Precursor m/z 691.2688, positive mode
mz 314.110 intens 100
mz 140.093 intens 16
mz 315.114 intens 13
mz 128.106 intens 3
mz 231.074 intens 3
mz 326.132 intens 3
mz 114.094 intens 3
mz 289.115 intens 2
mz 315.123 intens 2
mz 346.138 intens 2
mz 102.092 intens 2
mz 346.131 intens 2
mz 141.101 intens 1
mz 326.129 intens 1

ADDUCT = [2M+H]+
NEUTRAL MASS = 345.1300
FORMULA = C15H18F3N3O3
RDBE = 7
SMILES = COCCN1CCCN(C(=O)c2ccncc2C(F)(F)F)CC1=O
NAME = 1-(2-methoxyethyl)-4-[3-(trifluoromethyl)pyridine-4-carbonyl]-1,4-diazepan-2-one
INSTRUMENT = Bruker timsTOF Pro 2
COLLISION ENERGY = 60 eV
CCS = 235.1
